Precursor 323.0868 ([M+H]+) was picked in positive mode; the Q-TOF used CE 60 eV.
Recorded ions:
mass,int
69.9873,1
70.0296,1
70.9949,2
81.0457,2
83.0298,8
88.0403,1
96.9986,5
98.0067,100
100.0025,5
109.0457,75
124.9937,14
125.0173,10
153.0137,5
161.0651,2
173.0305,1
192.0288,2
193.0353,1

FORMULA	C15H15FN2O3S
FRAGMENTS	125.0173 C5H5N2S+; 109.0457 C7H6F+
DIAGNOSTIC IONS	109.0457 = fluorobenzyl
SMILES	COC(=O)CCNC(=O)c1cnc(Cc2ccc(F)cc2)s1
NAME	methyl 3-({2-[(4-fluorophenyl)methyl]-1,3-thiazol-5-yl}formamido)propanoate
